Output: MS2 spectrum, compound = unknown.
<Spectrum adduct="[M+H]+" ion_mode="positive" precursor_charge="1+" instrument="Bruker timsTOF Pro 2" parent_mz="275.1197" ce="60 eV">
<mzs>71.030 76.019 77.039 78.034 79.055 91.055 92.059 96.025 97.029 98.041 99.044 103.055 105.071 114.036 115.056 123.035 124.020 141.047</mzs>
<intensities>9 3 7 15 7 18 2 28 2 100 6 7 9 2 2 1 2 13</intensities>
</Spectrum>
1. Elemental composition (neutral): C15H15FN2O2
2. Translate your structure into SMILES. O=C(NC(CCO)c1ccccc1)c1cncc(F)c1
